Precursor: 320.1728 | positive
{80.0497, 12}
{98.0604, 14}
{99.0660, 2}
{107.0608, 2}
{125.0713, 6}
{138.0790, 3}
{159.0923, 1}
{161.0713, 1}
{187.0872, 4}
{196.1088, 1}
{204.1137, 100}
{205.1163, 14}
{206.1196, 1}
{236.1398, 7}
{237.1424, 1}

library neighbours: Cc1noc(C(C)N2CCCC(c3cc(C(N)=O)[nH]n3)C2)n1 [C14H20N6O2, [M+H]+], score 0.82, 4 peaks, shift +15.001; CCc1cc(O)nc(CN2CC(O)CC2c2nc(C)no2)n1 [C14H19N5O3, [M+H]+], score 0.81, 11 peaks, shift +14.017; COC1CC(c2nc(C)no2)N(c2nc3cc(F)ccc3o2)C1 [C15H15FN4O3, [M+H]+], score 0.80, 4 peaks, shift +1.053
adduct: [M+H]+
formula: C15H21N5O3
fragments: 204.1137 C11H14N3O+, 98.0604 C5H8NO+, 80.0497 C5H6N+
rdbe: 8
smiles: c1(C)noc(C2CC(OC)CN2Cc2nc(O)cc(CC)n2)n1
instrument: Bruker timsTOF Pro 2
collision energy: 40 eV
ccs: 173.5
